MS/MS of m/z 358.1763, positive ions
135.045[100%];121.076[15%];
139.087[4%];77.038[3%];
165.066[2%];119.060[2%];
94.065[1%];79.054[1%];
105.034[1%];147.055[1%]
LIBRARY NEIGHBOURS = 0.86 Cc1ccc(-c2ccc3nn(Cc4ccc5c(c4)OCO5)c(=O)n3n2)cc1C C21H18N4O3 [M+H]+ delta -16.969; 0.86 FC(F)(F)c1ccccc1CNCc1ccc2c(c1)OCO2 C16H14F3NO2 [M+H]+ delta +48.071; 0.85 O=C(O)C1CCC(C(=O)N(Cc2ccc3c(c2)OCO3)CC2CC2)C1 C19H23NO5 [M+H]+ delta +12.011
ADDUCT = [M+H]+
FORMULA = C19H23N3O4
DIAGNOSTIC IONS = 135.045 = methylenedioxybenzyl or methoxybenzoyl, 77.038 = phenyl
GROUPS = amide; benzene ring; pyrazole
SMILES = CC(C)n1nccc1C1OCCC1C(=O)NCc1ccc2c(c1)OCO2
INSTRUMENT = Bruker timsTOF Pro 2
COLLISION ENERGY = 40 eV
CCS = 186.8
